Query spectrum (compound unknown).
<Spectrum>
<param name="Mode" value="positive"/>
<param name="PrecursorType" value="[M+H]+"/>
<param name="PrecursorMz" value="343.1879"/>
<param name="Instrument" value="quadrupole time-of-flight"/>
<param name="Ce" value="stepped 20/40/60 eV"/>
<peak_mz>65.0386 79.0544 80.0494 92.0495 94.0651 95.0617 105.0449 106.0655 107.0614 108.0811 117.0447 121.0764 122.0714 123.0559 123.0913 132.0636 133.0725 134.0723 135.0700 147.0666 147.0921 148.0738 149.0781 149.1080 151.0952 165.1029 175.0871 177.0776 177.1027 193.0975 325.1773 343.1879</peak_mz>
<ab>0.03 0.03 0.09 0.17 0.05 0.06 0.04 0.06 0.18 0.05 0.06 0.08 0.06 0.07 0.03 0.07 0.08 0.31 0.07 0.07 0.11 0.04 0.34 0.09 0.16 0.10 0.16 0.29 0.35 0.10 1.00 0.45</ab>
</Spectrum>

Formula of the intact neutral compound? C17H22N6O2. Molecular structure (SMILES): c12c(nn(C)c1C(=O)N1CCc3cnc(N)nc3C1)C(C)OC(C)C2.
